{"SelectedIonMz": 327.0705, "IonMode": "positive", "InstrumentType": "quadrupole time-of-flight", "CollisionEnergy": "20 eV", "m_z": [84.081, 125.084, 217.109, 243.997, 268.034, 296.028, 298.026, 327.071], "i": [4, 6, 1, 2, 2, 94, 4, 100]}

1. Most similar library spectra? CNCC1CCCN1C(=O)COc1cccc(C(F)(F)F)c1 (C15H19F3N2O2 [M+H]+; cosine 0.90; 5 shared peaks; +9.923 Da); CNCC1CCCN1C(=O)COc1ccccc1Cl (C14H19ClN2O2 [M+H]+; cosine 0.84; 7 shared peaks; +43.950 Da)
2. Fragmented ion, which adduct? [M+H]+
3. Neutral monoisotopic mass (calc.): 326.0630
4. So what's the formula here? C14H19BrN2O2
5. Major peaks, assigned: 296.028 C13H15BrNO2+, 125.084 C7H11NO+, 84.081 C5H10N+
6. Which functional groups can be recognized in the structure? amide; secondary amine; benzene ring; pyrrolidine; aryl bromide
7. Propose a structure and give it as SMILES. CNCC1CCCN1C(=O)COc1cccc(Br)c1
